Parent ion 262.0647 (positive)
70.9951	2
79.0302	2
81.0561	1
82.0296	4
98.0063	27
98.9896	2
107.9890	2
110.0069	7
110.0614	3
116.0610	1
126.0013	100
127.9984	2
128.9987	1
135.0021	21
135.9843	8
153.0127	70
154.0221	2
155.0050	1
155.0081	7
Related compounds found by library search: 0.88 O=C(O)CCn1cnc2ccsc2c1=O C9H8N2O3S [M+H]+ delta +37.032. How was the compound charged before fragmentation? [M+H]+. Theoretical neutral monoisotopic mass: 261.0572. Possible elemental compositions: C12H11N3O2S (+0.9 ppm), C7H14F3N3S2 (-2.7 ppm), C7H12ClN7S (+4.1 ppm), C9H9F2N3O4 (+5.0 ppm), C6H16ClN3O4S (+9.3 ppm); 31 CHNOPSFCl formulas within 10 ppm. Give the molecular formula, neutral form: C12H11N3O2S. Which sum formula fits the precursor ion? C12H12N3O2S+. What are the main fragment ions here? 153.0127 C6H5N2OS+, 135.9843 C6H2NOS+, 135.0021 C6H3N2S+. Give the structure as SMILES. C#CCNC(=O)CCn1cnc2sccc2c1=O. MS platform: Bruker timsTOF Pro 2. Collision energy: 60 eV. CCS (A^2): 157.9.
